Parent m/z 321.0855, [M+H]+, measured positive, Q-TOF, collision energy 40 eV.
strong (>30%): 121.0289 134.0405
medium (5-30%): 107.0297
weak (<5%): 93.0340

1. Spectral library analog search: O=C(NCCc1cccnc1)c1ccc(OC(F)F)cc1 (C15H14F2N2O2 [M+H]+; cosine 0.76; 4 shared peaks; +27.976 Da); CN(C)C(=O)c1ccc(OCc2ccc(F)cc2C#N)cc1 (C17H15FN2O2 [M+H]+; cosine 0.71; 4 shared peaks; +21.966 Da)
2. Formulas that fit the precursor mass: C9H11F3N8S (+0.9 ppm), C16H11F3N2O2 (+3.0 ppm), C12H17ClF4O3 (-6.3 ppm); 81 CHNOPSFCl formulas within 10 ppm
3. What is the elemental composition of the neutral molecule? C16H11F3N2O2
4. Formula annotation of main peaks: 134.0405 C8H5FN+, 121.0289 C7H5O2+, 107.0297 C7H4F+, 93.0340 C6H5O+
5. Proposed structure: N#Cc1ccc(CNC(=O)c2ccccc2OC(F)F)c(F)c1
